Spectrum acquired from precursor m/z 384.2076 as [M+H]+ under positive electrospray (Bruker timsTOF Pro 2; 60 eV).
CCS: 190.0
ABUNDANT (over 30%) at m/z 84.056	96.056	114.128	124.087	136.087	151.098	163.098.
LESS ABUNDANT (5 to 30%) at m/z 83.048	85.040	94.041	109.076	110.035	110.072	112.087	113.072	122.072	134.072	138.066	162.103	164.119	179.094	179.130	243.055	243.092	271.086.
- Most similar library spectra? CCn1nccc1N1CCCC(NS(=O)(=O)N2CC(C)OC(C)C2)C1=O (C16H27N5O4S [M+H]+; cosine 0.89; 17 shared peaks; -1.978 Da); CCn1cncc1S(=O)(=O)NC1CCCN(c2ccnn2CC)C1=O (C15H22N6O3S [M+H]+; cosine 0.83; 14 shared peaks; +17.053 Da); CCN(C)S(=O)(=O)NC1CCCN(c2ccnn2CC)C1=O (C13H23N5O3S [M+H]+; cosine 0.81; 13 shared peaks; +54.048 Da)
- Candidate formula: C17H29N5O3S
- Deduce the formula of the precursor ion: C17H30N5O3S+
- Assign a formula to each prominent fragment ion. 151.098 C7H11N4+, 136.087 C7H10N3+, 124.087 C6H10N3+, 114.128 C7H16N+, 96.056 C4H6N3+
- What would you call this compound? N-[1-(1-ethyl-1H-pyrazol-5-yl)-2-oxopiperidin-3-yl]-3,5-dimethylpiperidine-1-sulfonamide
- Structure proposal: CCn1nccc1N1CCCC(NS(=O)(=O)N2CC(C)CC(C)C2)C1=O
